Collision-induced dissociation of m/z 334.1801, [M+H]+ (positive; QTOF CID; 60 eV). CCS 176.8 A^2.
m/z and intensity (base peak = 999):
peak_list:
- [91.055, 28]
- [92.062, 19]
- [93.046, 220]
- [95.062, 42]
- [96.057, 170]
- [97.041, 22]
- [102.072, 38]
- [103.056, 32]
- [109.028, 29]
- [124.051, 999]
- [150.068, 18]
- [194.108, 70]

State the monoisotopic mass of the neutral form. 333.1713
Parent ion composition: C15H21FN7O+
Q: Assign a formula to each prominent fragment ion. 194.108 C10H13FN3+, 124.051 C5H6N3O+, 102.072 C5H9FN+
Peak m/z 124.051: C5H6N3O+
Neutral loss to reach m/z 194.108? C5H8N4O
Neutral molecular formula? C15H20FN7O
Compute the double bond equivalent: 9
What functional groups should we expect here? tertiary amine, urea, pyrrolidine, pyrazole, pyrimidine
Structure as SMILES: Cn1ccc(NC(=O)NCC2CC(F)CN2Cc2cncnc2)n1
